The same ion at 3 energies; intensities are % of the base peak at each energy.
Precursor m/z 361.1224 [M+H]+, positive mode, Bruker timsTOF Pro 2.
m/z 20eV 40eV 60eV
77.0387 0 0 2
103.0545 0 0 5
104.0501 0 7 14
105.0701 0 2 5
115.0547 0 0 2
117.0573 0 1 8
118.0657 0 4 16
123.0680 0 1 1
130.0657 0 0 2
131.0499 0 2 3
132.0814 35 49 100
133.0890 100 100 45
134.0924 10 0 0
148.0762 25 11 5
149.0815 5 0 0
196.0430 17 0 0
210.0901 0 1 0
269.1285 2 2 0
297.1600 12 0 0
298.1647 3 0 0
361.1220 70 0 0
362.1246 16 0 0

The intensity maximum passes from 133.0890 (C9H11N+) at low energy to 132.0814 (C9H10N+) at high energy.
{"fragments": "196.0430 C9H10NO2S+, 148.0762 C9H10NO+, 133.0890 C9H11N+, 132.0814 C9H10N+, 118.0657 C8H8N+, 104.0501 C7H6N+", "formula": "C18H20N2O4S", "smiles": "c1ccc2c(c1)N(S(=O)(=O)c1cc(NC(C)=O)ccc1OC)CCC2", "name": "N-[4-methoxy-3-(1,2,3,4-tetrahydroquinoline-1-sulfonyl)phenyl]acetamide"}
